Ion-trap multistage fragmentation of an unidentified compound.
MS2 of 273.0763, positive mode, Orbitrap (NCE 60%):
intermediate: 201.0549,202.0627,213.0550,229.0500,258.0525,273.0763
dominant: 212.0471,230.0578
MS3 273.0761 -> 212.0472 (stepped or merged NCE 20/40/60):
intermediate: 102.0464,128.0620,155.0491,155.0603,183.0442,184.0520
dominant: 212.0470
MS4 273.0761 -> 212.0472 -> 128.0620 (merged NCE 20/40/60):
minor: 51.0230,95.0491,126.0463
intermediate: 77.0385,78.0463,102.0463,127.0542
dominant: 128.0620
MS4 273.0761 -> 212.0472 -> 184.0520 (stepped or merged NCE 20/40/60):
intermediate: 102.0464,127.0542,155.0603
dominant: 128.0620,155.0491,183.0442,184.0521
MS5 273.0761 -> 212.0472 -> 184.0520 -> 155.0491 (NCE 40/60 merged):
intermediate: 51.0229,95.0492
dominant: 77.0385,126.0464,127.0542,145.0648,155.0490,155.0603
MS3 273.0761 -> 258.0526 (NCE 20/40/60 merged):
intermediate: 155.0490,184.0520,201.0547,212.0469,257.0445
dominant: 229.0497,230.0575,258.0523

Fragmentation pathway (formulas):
C15H13O5+ -(C2H5O2)-> C13H8O3+ -(CO)-> C12H8O2+ -(CHO)-> C11H7O+
C15H13O5+ -(CH3)-> C14H10O5+
Determine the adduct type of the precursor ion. [M+H]+. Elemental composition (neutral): C15H12O5. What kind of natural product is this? Polyketides; Xanthones. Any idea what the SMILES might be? COc1cc(O)c2c(=O)c3c(C)cc(O)cc3oc2c1. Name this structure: Griseoxanthone C. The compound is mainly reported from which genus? Penicillium.
